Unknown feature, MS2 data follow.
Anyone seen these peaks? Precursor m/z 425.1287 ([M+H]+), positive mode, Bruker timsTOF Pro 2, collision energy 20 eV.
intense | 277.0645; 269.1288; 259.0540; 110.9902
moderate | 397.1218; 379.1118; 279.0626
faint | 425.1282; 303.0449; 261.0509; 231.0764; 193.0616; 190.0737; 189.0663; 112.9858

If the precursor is [M+H]+, then M = 425.1287 - 1.0073 = 424.1214 Da.
For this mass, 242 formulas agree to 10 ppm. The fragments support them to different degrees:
C14H20N10O2S2 +0.5 ppm, 96%
C18H21FN4O5S -0.6 ppm, 98%
C21H20N4O4S +2.1 ppm, 95%
C21H20N4O4S and C18H21FN4O5S tie on the fragments. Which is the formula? C21H20N4O4S (+2.1 ppm, RDBE 14).
Can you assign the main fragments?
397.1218 C21H21N2O4S+, loss of nitrogen (N2)
379.1118 C21H19N2O3S+, loss of H2N2O
269.1288 C16H17N2O2+, loss of C5H4N2O2S
193.0616 C9H9N2O3+, loss of C12H12N2OS
190.0737 C10H10N2O2+, loss of C11H11N2O2S
189.0663 C10H9N2O2+, loss of C11H12N2O2S
110.9902 C5H3OS+, loss of C16H18N4O3
Annotated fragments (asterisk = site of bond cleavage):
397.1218 *C(*)(CCC#C)CCC(=O)Nc1cc2c(cc1NC(=O)c1cccs1)OCCO2
110.9902 *C(=O)c1cccs1
Note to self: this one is C#CCCC1(CCC(=O)Nc2cc3c(cc2NC(=O)c2cccs2)OCCO3)N=N1, C21H20N4O4S.
